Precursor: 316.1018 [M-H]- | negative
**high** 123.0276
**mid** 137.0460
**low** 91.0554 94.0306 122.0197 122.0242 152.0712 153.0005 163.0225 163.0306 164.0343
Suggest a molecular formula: C17H19NO3S
Structure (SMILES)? COc1cc(NC(=O)CSc2ccc(C)cc2)cc(OC)c1
MS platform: Bruker timsTOF Pro 2
Energy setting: 40 eV
CCS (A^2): 183.4
